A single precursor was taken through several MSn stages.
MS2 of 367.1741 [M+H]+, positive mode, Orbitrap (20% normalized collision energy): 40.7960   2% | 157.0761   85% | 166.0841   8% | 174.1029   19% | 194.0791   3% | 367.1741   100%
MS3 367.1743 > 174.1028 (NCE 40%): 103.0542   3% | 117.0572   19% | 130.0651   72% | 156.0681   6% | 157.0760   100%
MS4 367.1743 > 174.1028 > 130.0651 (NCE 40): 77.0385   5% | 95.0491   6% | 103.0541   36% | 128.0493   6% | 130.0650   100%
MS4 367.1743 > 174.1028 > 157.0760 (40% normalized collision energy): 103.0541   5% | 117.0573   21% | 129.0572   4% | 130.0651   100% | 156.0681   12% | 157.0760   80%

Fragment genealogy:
C18H22F3N4O+ -(C8H10F3NO)-> C10H12N3+ -(CH4N2)-> C9H8N+
C18H22F3N4O+ -(C8H10F3NO)-> C10H12N3+ -(H3N)-> C10H9N2+
formula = C18H21F3N4O
smiles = O=C(NCc1ccccc1-n1cccn1)C1CCCN(CC(F)(F)F)C1
